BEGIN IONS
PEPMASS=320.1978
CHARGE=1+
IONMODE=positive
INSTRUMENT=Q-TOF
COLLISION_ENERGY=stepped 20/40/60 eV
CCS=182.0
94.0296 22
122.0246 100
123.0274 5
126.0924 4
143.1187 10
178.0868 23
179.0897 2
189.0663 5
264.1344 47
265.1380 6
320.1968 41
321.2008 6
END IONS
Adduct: [M+H]+
Formula: C17H25N3O3
Smiles: CC(C)COc1ncccc1C(=O)N1CC2OCCN(C)C2C1
